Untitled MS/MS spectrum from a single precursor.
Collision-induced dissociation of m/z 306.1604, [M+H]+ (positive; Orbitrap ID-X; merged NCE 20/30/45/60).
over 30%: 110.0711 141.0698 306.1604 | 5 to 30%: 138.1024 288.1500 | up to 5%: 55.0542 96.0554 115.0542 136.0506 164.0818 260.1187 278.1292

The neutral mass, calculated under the [M+H]+ assumption, is 306.1604 - 1.0073 = 305.1531 Da.
With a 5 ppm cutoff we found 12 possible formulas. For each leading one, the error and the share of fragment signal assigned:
C19H19N3O +1.0 ppm, 100%
C9H17F2N9O +2.3 ppm, 99%
C16H20FN3O2 -2.7 ppm, 100%
C9H20FN9S -5.0 ppm, 90%
Coverage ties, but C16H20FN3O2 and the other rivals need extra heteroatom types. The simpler C19H19N3O is right (+1.0 ppm; RDBE 12).
Fragments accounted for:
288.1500 C19H18N3+, loss of water (H2O)
164.0818 C8H10N3O+, loss of C11H10
141.0698 C11H9+, loss of C8H11N3O
138.1024 C7H12N3+, loss of C12H8O
136.0506 C6H6N3O+, loss of C13H14
110.0711 C5H8N3+, loss of C14H12O
Fragments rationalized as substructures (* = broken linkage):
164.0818 *C(=O)Nc1cc(C2CCC2)[nH]n1
141.0698 *Cc1ccc2ccccc2c1
138.1024 *Nc1cc(C2CCC2)[nH]n1
The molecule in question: CDK5 inhibitor 20-223 (C19H19N3O), SMILES N(C(=O)Cc1ccc2ccccc2c1)c1cc(C2CCC2)[nH]n1.
Closely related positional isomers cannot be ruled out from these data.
